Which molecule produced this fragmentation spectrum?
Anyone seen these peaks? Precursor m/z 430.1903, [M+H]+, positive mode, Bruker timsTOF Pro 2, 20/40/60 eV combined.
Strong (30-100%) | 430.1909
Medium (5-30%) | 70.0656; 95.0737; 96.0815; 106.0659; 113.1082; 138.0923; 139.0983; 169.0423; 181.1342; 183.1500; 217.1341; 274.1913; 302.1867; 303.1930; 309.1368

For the [M+H]+ case the neutral comes to 430.1903 - 1.0073 = 429.1830 Da.
Of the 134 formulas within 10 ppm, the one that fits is C23H28ClN3O3 (+2.6 ppm, RDBE 11).
Key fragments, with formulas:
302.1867 C17H24N3O2+, loss of C6H5ClO
183.1500 C10H19N2O+, loss of C13H10ClNO2
181.1342 C10H17N2O+, loss of C13H12ClNO2
138.0923 C8H12NO+, loss of C15H17ClN2O2
96.0815 C6H10N+, loss of C17H19ClN2O3
Bond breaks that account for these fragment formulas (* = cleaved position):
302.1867 *C(C)(C)C(=O)NC1CCN(CC(=O)Nc2ccccc2)CC1
183.1500 *CN1CCC(NC(=O)C(*)(C)C)CC1
181.1342 *CN1CCC(NC(=O)C(*)(C)C)CC1
96.0815 *CN1CCC(*)CC1
With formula C23H28ClN3O3, the structure that explains the spectrum is c1(OC(C)(C)C(=O)NC2CCN(CC(=O)Nc3ccccc3)CC2)ccc(Cl)cc1.
Remember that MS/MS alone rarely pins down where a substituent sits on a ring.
